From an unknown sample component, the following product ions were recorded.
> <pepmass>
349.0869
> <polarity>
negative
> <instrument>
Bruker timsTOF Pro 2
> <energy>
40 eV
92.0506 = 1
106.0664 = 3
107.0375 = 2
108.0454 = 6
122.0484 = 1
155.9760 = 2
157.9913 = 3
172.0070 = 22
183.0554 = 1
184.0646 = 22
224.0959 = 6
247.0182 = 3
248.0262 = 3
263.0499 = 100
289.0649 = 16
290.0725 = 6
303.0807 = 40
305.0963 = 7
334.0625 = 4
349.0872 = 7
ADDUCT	[M-H]-
FORMULA	C16H18N2O5S
RDBE	9
GROUPS	carboxylic acid, methoxy, aniline nitrogen, sulfonamide, benzene ring, pyridine
SMILES	COc1ccc(S(=O)(=O)Nc2ccc(C(C)(C)C(=O)O)cc2)cn1
NAME	2-[4-(6-methoxypyridine-3-sulfonamido)phenyl]-2-methylpropanoic acid
